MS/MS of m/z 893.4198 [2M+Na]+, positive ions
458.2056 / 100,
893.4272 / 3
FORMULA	C25H29N3O4
INSTRUMENT	Bruker timsTOF Pro 2
COLLISION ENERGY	20 eV
CCS	290.6
